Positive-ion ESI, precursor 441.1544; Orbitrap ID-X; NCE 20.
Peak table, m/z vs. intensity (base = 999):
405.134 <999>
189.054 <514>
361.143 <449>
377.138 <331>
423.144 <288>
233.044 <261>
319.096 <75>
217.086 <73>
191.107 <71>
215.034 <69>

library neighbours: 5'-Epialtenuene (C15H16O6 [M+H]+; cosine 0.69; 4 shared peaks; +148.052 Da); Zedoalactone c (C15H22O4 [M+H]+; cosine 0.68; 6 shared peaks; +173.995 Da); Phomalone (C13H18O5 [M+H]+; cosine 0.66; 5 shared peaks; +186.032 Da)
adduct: [M+H]+
neutral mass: 440.1471
candidate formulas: C24H24O8 (0.0 ppm), C19H21N8O3P (-0.7 ppm), C17H27ClF2N4O3S (+2.4 ppm), C17H30ClFN4O2S2 (-2.6 ppm); 127 CHNOPSFCl formulas within 5 ppm
formula: C24H24O8
neutral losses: H2O (water) to 423.144; H4O2 (two waters) to 405.134
rdbe: 13
np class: Polyketides > Aromatic polyketides > Depsidones
smiles: CC=C(C)c1cc(OC)c(C)c2c1Oc1c(CO)c(O)cc(C(C)=CC(=O)O)c1C(=O)O2
name: Auranticin A
reported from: Pycnidiophora aurantiaca
